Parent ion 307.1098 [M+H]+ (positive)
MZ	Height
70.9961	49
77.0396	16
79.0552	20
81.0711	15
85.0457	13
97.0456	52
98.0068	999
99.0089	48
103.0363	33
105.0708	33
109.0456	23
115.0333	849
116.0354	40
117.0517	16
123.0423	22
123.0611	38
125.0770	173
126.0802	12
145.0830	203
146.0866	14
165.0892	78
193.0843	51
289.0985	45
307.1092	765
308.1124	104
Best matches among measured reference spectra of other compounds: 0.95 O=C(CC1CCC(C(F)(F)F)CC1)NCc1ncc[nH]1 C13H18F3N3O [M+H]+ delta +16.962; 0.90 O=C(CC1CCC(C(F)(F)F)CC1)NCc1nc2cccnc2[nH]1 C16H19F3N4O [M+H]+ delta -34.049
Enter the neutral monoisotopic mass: 306.1014
Formula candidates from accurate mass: C13H20FO5P (-2.3 ppm), C13H17F3N2OS (+3.8 ppm), C13H15ClN6O (+9.6 ppm); 52 CHNOPSFCl formulas within 10 ppm
Which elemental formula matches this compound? C13H17F3N2OS
Major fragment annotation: 193.0843 C9H12F3O+, 165.0892 C8H12F3+, 145.0830 C8H11F2+
SMILES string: O=C(CC1CCC(C(F)(F)F)CC1)NCc1cscn1
MS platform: Bruker timsTOF Pro 2
Collision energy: 20/40/60 eV combined
